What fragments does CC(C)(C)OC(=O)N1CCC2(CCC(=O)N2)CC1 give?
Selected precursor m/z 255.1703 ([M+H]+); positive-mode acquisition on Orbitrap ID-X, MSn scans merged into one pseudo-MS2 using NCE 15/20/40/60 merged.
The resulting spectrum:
55.0541;235 81.0697;217 83.0853;176 84.0806;338 109.0646;165 126.0911;846 181.0970;433 199.1075;1000
